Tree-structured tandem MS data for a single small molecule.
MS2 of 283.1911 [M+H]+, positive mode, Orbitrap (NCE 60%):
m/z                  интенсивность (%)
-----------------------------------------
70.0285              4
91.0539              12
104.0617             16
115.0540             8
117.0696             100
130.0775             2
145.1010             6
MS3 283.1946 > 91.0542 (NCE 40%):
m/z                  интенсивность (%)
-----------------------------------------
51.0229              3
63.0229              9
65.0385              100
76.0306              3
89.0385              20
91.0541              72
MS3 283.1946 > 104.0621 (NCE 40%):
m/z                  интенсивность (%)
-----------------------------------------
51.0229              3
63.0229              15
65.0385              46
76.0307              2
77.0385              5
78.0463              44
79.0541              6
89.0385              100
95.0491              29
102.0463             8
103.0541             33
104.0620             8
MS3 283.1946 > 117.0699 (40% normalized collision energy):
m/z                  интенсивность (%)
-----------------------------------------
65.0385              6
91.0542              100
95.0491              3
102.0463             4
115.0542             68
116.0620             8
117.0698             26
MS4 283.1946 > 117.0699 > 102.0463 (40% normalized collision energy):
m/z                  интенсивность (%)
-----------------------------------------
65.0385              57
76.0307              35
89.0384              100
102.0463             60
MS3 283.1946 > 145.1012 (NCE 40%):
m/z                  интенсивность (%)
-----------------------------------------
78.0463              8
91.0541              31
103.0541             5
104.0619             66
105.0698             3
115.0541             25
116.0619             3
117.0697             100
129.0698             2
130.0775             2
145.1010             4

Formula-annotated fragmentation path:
C17H23N4+ -(C10H16N4)-> C7H7+
C17H23N4+ -(C9H15N4)-> C8H8+
C17H23N4+ -(C8H14N4)-> C9H9+ -(CH3)-> C8H6+
C17H23N4+ -(C6H10N4)-> C11H13+
1. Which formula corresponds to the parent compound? C17H22N4
2. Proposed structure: c1nc2n(n1)CC(NCc1ccc(C3CCC3)cc1)CC2
